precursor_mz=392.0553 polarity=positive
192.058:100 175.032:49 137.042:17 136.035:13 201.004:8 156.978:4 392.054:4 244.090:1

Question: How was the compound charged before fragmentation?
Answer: [M+H]+
Question: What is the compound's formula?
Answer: C14H15F2N3O4S2
Question: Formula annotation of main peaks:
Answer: 192.058 C6H8F2N3O2+, 175.032 C6H5F2N2O2+, 137.042 C8H9S+
Question: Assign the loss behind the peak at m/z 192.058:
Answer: C8H8O2S2
Question: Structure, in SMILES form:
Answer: CC1CC(NC(=O)c2cc(OC(F)F)n(C)n2)c2ccsc2S1(=O)=O
Question: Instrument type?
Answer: Bruker timsTOF Pro 2
Question: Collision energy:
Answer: 20 eV
Question: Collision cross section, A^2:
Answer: 181.6
